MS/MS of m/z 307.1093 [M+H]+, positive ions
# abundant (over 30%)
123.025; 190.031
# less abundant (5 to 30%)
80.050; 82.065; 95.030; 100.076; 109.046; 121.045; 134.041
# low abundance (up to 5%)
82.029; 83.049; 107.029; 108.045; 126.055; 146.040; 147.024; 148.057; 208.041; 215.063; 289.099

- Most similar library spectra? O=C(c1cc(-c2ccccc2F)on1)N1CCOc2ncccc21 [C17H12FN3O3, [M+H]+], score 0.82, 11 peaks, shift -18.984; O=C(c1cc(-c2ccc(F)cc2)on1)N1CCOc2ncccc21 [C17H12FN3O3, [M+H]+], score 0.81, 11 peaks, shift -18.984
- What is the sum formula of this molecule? C15H15FN2O4
- Write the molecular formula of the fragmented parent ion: C15H16FN2O4+
- Do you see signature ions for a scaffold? 109.046 = fluorobenzyl
- Structure, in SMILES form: C1C(O)CN(C(=O)c2cc(-c3ccc(F)cc3)on2)C1CO
- Proper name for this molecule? (3S,5S)-1-[5-(4-fluorophenyl)-1,2-oxazole-3-carbonyl]-5-(hydroxymethyl)pyrrolidin-3-ol
- Instrument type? Bruker timsTOF Pro 2
- Which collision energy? 40 eV
- Collision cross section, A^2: 170.3
